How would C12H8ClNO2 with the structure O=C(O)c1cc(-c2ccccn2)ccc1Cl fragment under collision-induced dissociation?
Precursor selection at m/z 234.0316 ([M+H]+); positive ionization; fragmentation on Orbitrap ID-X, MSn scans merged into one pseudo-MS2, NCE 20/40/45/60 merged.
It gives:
strong (>30%): 96.0443 154.0650 [C11H8N+] 188.0261 [C11H7ClN+] 190.0417 [C11H9ClN+] 216.0210 [C12H7ClNO+] 234.0315 [C12H9ClNO2+]
medium (5-30%): 51.0229 78.0337 [C5H4N+] 126.0463 145.0647 153.0572 [C11H7N+]
weak (<5%): 95.0491 [C6H7O+] 127.0541 152.0494 [C11H6N+] 170.0600 [C11H8NO+]
